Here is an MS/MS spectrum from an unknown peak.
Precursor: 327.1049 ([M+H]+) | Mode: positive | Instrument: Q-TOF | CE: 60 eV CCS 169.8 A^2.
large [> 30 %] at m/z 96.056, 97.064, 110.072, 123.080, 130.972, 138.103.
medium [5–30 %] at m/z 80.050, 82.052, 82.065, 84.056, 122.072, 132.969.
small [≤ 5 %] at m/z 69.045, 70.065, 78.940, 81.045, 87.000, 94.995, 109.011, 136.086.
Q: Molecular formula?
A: C14H19ClN4OS
Q: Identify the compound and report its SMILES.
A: Cc1nnc(C(NC(=O)CCc2ccc(Cl)s2)C(C)C)[nH]1
